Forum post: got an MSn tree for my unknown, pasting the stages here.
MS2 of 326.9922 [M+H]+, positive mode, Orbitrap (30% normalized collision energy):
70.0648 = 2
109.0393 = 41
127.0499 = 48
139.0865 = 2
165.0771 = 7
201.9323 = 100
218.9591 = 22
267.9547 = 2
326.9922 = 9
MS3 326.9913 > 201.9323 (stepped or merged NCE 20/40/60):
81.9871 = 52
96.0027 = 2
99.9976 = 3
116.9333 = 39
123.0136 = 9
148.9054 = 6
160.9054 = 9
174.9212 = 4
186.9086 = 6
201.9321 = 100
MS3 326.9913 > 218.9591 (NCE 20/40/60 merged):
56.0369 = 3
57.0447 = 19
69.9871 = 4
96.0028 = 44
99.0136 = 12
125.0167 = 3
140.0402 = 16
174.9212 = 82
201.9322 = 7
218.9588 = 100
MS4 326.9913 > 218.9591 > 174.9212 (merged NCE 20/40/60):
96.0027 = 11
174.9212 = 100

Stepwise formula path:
C11H12BrN4OS+ -(C5H7N3O)-> C6H5BrNS+
C11H12BrN4OS+ -(C5H4N2O)-> C6H8BrN2S+ -(CH4N2)-> C5H4BrS+
Formula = C11H11BrN4OS
Name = N'-[1-(5-bromo-2-thienyl)ethylidene]-3-methyl-1H-pyrazole-5-carbohydrazide
Smiles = Brc1ccc(C(C)=NNC(=O)c2cc(C)[nH]n2)s1
